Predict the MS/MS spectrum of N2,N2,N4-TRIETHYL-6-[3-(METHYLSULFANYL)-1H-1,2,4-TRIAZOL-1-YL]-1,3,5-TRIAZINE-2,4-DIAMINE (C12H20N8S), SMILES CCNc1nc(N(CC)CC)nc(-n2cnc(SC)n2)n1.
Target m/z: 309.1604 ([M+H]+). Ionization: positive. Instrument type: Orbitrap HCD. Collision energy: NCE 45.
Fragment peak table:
MZ = [68.024, 71.060, 96.055, 99.091, 124.087, 183.045, 193.120, 194.140, 208.040, 211.076, 221.151, 236.071, 236.162, 239.108, 282.150, 309.161];
abundance = [11, 10, 33, 100, 51, 21, 7, 49, 10, 49, 12, 9, 13, 48, 21, 20];
ion = ["C2H2N3+", "", "", "", "", "", "", "C9H16N5+", "C6H6N7S+", "", "", "C8H10N7S+", "", "", "", "C12H21N8S+"]
